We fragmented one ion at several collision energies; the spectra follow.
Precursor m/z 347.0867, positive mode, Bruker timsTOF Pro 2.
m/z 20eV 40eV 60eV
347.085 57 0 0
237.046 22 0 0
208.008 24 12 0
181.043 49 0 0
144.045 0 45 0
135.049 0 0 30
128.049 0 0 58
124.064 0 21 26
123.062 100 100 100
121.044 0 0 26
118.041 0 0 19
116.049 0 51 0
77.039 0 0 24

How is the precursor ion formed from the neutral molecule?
[M+H-CH3OH]+
Major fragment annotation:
208.008 C9H6NO3S+; 181.043 C8H9N2OS+; 128.049 C9H6N+; 121.044 C8H6F+; 118.041 C8H6O+; 116.049 C8H6N+; 77.039 C6H5+
Provide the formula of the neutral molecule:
C18H19FN2O4S
State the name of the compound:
N-{[4-fluoro-3-(methoxymethyl)phenyl]methyl}-1-oxo-1,2,3,4-tetrahydroisoquinoline-7-sulfonamide
Which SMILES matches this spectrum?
COCc1cc(CNS(=O)(=O)c2ccc3c(c2)C(=O)NCC3)ccc1F
